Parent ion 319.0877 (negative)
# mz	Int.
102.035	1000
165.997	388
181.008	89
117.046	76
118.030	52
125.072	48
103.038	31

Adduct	[M-H]-
Candidate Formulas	C9H19F3N4OS2 (-0.8 ppm), C14H16N4O3S (+2.1 ppm), C12H18F5O2P (-4.6 ppm); 74 CHNOPSFCl formulas within 10 ppm
Formula	C14H16N4O3S
Fragments	181.008 C7H5N2O2S-; 165.997 C7H4NO2S-; 125.072 C6H9N2O-; 102.035 C7H4N-
Groups	tertiary amine, nitrile, sulfonamide, benzene ring
Smiles	CN(C)Cc1nc(CNS(=O)(=O)c2cccc(C#N)c2)co1
Instrument	Bruker timsTOF Pro 2
Collision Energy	40 eV
Ccs	178.8
